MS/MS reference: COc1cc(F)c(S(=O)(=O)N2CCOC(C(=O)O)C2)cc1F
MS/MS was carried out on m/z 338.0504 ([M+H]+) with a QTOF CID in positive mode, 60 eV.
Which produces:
95.0295:100[C6H4F+] 159.0254:87 125.0038:62 131.0312:44[C6H5F2O+] 75.0239:41 113.0199:25[C6H3F2+] 143.0304:19[C7H5F2O+] 114.0282:15[C6H4F2+] 128.0077:11[C6H2F2O+] 74.0161:9 97.0090:9 83.0295:9 84.0457:9[C4H6NO+] 100.0124:9[C5H2F2+] 104.9978:8 92.0488:5 99.0051:4[C5HF2+] 86.0598:4[C4H8NO+] 77.0042:3 73.0088:2
